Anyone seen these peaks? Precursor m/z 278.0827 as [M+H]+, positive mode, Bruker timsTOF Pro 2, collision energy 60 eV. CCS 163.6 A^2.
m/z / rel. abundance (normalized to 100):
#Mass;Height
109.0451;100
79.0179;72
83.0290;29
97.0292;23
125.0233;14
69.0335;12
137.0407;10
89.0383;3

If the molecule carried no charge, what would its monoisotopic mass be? 277.0750. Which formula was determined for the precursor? C14H13FNO4+. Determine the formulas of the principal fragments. 125.0233 C6H5O3+, 109.0451 C7H6F+, 79.0179 C5H3O+. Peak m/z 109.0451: C7H6F+. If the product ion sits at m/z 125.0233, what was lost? C8H8FNO. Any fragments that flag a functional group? 109.0451 = fluorobenzyl. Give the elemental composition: C14H12FNO4. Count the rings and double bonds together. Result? 9. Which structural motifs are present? carboxylic acid; amide; benzene ring; furan; aryl fluoride. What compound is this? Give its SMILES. c1c(F)cc(C)cc1C(=O)NCc1ccc(C(=O)O)o1. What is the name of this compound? 5-{[(3-fluoro-5-methylphenyl)formamido]methyl}furan-2-carboxylic acid.
